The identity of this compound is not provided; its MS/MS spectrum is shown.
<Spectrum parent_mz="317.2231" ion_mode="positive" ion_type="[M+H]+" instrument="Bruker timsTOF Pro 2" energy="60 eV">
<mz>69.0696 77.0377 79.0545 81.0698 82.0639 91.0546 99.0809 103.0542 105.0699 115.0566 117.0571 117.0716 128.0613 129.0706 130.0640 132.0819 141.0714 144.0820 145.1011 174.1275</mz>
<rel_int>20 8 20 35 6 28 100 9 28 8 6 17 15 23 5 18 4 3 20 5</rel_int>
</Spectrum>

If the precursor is [M+H]+, then M = 317.2231 - 1.0073 = 316.2158 Da.
Note: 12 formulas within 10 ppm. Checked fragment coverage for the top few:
C16H29FN2O3 -1.3 ppm, 61%
C19H28N2O2 +2.4 ppm, 98%
C17H33O3P -2.9 ppm, 49%
C12H25FN8O +7.2 ppm, 84%
C16H32N2O2S -8.3 ppm, 50%
Chosen: C19H28N2O2. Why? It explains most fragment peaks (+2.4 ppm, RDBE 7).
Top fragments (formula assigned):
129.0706 C10H9+, loss of C9H20N2O2
105.0699 C8H9+, loss of C11H20N2O2
99.0809 C6H11O+, loss of C13H18N2O
91.0546 C7H7+, loss of C12H22N2O2
81.0698 C6H9+, loss of C13H20N2O2
Identified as CC1(C(=O)N2CCC(CN)(c3ccccc3)CC2)CCCOC1 (molecular formula C19H28N2O2).
